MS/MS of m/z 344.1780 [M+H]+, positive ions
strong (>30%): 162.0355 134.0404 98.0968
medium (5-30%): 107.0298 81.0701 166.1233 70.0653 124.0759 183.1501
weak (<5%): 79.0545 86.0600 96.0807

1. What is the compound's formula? C19H22FN3O2
2. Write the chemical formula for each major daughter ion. 162.0355 C9H5FNO+; 134.0404 C8H5FN+; 98.0968 C6H12N+
3. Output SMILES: O=C(c1c[nH]c2cccc(F)c12)N1CCCC(N2CCCC2=O)CC1
4. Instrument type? Bruker timsTOF Pro 2
5. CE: 60 eV
6. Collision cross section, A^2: 177.1
